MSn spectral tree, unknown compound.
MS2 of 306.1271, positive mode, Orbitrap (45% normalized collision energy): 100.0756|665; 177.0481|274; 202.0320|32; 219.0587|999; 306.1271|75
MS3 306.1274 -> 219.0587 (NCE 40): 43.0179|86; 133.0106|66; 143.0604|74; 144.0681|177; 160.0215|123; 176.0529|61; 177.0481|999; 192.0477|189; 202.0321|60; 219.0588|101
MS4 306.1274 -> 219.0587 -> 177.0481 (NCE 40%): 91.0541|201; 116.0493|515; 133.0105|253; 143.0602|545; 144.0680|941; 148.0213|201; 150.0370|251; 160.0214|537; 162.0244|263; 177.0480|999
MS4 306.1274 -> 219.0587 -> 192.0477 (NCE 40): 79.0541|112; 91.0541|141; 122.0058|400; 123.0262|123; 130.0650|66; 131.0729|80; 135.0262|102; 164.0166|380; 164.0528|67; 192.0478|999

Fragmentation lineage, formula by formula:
C15H20N3O2S+ -(C4H9NO)-> C11H11N2OS+ -(C2H2O)-> C9H9N2S+
C15H20N3O2S+ -(C4H9NO)-> C11H11N2OS+ -(CHN)-> C10H10NOS+
Ion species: [M+H]+. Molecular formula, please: C15H19N3O2S. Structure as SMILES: O=c1[nH]c(CN2CCOCC2)nc2sc3c(c12)CCCC3.
